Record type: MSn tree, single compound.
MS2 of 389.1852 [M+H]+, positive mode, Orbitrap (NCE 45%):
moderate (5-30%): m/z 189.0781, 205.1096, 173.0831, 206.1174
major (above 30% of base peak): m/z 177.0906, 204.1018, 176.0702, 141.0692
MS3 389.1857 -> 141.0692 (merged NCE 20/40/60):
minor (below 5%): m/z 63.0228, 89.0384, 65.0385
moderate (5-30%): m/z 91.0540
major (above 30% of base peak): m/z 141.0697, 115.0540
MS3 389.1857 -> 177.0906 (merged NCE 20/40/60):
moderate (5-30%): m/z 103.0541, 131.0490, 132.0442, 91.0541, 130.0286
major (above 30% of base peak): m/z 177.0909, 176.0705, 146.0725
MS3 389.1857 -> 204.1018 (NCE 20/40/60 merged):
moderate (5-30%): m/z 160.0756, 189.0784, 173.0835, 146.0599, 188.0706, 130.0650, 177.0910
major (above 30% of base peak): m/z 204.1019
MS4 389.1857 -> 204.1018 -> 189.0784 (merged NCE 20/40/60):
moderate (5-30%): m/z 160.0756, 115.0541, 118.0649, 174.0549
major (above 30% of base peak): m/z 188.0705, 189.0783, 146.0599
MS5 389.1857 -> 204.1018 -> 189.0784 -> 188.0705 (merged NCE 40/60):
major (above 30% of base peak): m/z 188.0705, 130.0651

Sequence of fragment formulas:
C24H25N2O3+ -(C13H16N2O3)-> C11H9+
C24H25N2O3+ -(C13H12N2O)-> C11H13O2+
C24H25N2O3+ -(C12H11NO)-> C12H14NO2+ -(CH3)-> C11H11NO2+ -(H)-> C11H10NO2+
1. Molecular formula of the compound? C24H24N2O3
2. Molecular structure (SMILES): COc1cc2c(cc1OC)C(=NNC(=O)Cc1cccc3ccccc13)CCC2
